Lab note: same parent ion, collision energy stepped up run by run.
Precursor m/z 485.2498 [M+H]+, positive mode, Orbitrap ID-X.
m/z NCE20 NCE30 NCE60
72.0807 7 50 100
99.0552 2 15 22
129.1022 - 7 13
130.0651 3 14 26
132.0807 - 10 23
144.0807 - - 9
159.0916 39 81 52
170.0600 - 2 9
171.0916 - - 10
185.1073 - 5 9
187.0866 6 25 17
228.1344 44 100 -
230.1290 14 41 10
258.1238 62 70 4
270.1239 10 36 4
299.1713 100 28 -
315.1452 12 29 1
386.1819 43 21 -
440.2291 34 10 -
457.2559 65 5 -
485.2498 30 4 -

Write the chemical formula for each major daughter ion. 457.2559 C23H33N6O4+; 159.0916 C10H11N2+; 132.0807 C9H10N+; 130.0651 C9H8N+; 72.0807 C4H10N+. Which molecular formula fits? C24H32N6O5. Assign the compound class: Organic acids and derivatives > Carboxylic acids and derivatives. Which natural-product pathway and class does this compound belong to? Amino acids and Peptides > Oligopeptides. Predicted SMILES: CC1NC(=O)C(Cc2c[nH]c3ccccc23)NC(=O)C(C)NC(=O)C(C(C)C)NC(=O)CNC1=O. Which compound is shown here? Segetalin b. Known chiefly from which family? Caryophyllaceae.
